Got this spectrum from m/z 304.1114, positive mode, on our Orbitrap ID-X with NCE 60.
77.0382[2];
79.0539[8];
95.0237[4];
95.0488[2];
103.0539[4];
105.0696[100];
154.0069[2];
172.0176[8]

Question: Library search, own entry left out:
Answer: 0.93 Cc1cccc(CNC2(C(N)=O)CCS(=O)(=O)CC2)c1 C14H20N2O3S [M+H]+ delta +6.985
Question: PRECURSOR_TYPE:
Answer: [M+H]+
Question: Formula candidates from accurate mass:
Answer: C15H17N3O2S (-0.1 ppm), C9H16F3N3O5 (-0.3 ppm), C12H21ClF3NS (+1.9 ppm), C9H23Cl2N5S (-3.3 ppm); 21 CHNOPSFCl formulas within 5 ppm
Question: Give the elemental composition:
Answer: C15H17N3O2S
Question: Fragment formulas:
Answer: 172.0176 C5H6N3O2S+, 105.0696 C8H9+, 103.0539 C8H7+, 79.0539 C6H7+
Question: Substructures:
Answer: ester, thioether, benzene ring, pyrimidine
Question: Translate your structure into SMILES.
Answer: CCOC(=O)c1cnc(SCc2ccc(C)cc2)nc1N
